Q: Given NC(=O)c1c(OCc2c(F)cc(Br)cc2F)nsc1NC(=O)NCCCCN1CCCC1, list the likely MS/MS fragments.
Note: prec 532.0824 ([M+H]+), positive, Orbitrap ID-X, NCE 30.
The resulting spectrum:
72.0807 27 C4H10N+
84.0808 2 C5H10N+
126.1276 43 C8H16N+
143.1542 79 C8H19N2+
169.1336 100 C9H17N2O+
204.9462 4 C7H4BrF2+
515.0557 3 C20H22BrF2N4O3S+
